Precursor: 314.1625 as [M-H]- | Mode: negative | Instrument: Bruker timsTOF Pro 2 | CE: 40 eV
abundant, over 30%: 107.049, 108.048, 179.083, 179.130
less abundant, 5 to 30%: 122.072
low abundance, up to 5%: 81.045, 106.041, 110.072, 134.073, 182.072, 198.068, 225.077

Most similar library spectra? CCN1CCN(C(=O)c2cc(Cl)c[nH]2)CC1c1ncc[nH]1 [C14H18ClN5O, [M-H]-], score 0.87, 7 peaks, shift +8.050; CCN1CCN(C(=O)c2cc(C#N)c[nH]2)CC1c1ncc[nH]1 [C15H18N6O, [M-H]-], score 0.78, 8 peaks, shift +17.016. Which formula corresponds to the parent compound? C16H21N5O2. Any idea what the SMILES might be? CCN1CCN(C(=O)c2ccc(C)[nH]c2=O)CC1c1ncc[nH]1. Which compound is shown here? 3-[4-ethyl-3-(1H-imidazol-2-yl)piperazine-1-carbonyl]-6-methyl-1,2-dihydropyridin-2-one.
